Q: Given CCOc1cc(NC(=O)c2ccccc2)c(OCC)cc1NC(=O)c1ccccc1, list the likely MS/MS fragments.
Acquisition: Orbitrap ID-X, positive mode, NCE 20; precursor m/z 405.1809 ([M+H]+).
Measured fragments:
m/z:105.033; height:100.0; label:C7H5O+ / m/z:283.144; height:34.9; label:C17H19N2O2+ / m/z:405.180; height:10.6; label:C24H25N2O4+ / m/z:300.147; height:7.6; label:C17H20N2O3+ / m/z:179.081; height:2.5 / m/z:387.171; height:2.3; label:C24H23N2O3+ / m/z:254.105; height:2.2; label:C15H14N2O2+
